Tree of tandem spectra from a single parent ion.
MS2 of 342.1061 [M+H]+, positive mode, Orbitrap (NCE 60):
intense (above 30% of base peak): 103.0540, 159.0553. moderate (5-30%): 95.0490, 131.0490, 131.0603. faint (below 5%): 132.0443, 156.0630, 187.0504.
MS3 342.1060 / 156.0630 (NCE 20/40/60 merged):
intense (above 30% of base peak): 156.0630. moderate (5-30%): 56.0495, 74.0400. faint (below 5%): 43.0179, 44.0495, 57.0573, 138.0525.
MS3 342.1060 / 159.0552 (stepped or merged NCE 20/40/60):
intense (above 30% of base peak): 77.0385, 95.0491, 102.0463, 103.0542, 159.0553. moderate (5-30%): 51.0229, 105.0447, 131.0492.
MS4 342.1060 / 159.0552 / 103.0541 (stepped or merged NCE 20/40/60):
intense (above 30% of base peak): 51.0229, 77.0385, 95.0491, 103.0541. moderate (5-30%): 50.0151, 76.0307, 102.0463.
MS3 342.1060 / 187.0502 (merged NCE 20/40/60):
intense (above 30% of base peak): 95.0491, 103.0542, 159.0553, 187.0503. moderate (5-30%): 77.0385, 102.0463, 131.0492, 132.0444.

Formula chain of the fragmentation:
C15H15F3N3O3+, minus C10H6N2O2 gives C5H9F3NO+
C15H15F3N3O3+, minus C6H8F3NO2 gives C9H7N2O+, minus CN2O gives C8H7+
C15H15F3N3O3+, minus C5H8F3NO gives C10H7N2O2+
Q: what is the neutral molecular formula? C15H14F3N3O3. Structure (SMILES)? O=C(Cc1n[nH]c(=O)c2ccccc12)N1CCOC(C(F)(F)F)C1.
